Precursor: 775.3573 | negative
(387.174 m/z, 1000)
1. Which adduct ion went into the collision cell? [2M-H]-
2. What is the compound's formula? C21H28N2O3S
3. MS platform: Bruker timsTOF Pro 2
4. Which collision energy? 40 eV
5. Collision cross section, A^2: 273.6
